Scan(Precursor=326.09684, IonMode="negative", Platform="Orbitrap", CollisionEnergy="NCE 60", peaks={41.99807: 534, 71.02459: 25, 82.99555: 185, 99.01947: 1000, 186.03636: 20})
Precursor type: [M-H]-. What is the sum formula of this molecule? C17H17N3O2S. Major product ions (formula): 99.01947 C3H3N2O2-; 82.99555 C4H3S-; 41.99807 CNO-. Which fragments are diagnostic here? 41.99807 = cyanate. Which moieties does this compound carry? amide, benzene ring, indole, thiophene. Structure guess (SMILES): O=C(CNC(=O)c1cccs1)NCCc1c[nH]c2ccccc12.
